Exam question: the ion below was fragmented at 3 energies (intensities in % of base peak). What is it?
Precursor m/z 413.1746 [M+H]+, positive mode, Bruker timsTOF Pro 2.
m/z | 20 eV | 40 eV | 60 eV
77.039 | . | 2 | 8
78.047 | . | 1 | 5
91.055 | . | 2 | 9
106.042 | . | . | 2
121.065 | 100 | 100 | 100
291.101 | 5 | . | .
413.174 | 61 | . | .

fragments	121.065 C8H9O+
formula	C22H25ClN4O2
smiles	N1(Cc2cc(=O)n3cc(Cl)ccc3n2)CCCN(Cc2ccc(OC)cc2)CC1
